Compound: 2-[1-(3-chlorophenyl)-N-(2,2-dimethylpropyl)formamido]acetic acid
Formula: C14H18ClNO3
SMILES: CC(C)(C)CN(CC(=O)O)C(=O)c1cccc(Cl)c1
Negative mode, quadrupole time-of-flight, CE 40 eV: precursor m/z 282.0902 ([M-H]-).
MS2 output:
```
111.000,47 [C6H4Cl-]
131.038,100 [C8H5NO-]
135.001,23
144.045,23 [C9H6NO-]
167.016,11
202.123,25 [C13H16NO-]
220.090,5 [C13H15ClN-]
236.082,15 [C13H15ClNO-]
```
